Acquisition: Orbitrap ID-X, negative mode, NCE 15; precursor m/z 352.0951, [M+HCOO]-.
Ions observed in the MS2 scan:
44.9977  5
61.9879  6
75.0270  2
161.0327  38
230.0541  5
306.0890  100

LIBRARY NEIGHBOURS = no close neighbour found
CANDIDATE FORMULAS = C12H16F3N3OS (+0.9 ppm), C10H18F4NO3P (+2.8 ppm), C8H20Cl2FN5O2 (-3.0 ppm), C9H14F5N3O3 (+4.4 ppm); 24 CHNOPSFCl formulas within 5 ppm
FORMULA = C12H16F3N3OS
PRECURSOR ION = C13H17F3N3O3S-
FRAGMENTS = 306.0890 C12H15F3N3OS-, 161.0327 C6H4F3N2-
SMILES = CC(C)SCCNC(=O)Nc1cc(C(F)(F)F)ccn1
